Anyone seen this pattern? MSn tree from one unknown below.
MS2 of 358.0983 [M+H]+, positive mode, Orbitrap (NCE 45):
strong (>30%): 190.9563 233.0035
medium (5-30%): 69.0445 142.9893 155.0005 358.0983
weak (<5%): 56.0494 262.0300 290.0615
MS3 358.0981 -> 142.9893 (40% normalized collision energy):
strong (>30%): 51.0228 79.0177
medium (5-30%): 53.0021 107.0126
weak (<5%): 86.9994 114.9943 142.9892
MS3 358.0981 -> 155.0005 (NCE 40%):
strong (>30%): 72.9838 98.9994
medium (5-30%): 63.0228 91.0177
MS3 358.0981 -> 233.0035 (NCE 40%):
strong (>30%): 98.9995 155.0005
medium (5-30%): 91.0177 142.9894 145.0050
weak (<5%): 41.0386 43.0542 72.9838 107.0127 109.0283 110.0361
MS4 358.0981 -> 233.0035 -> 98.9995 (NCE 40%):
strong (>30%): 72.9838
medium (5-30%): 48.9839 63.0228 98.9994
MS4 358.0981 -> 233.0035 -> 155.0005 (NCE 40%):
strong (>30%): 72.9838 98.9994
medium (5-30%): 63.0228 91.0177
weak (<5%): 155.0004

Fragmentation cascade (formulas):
C15H21ClN3O3S+ -(C6H11N3)-> C9H10ClO3S+ -(C4H6O3S)-> C5H4Cl+
FORMULA: C15H20ClN3O3S
SMILES: C(C)COc1cc(S(=O)(=O)NCCCn2ccnc2)ccc1Cl
